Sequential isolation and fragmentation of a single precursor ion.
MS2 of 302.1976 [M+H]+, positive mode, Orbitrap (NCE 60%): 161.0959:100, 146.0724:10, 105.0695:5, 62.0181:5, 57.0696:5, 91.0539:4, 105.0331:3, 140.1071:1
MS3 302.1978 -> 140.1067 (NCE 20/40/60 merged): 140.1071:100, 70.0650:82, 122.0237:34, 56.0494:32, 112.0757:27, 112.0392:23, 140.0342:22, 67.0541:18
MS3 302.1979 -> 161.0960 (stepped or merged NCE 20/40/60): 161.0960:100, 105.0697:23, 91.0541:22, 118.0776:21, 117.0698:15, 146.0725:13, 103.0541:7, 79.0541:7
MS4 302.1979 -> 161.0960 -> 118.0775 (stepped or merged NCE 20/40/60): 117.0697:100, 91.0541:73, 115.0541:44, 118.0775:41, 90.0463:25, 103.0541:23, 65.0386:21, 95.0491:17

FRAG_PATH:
C16H24N5O+ -(C5H11N5)-> C11H13O+ -(C2H3O)-> C9H10+
- Based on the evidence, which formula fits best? C16H23N5O
- Resolved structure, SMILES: CCCCn1nnc(NC(=O)c2ccc(C(C)(C)C)cc2)n1
